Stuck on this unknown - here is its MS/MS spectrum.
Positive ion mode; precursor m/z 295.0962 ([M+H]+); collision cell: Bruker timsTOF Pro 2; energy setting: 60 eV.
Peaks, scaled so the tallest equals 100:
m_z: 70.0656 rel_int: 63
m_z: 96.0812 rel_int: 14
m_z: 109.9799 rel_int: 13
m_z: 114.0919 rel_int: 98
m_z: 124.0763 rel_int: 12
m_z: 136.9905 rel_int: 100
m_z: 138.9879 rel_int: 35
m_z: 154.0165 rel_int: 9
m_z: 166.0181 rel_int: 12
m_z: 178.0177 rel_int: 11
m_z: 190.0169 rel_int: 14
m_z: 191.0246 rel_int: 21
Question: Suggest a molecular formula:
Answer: C13H15ClN4O2
Question: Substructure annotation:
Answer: lactam, alcohol, aniline nitrogen, nitrile, pyridine, aryl chloride
Question: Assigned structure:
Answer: N#Cc1cnc(NC2CCCN(CCO)C2=O)c(Cl)c1
